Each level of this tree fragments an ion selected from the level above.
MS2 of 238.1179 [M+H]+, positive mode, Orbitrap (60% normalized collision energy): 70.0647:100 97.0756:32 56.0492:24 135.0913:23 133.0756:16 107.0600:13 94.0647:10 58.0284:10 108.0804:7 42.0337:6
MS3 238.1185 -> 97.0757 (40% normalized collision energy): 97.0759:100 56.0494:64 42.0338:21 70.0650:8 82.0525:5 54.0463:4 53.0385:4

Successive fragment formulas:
C11H16N3O3+ -(C6H7NO3)-> C5H9N2+
Q: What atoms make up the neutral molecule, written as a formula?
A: C11H15N3O3
Q: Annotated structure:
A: C1(c2cnn(C)c2C)C(C(=O)O)CC(=O)N1C
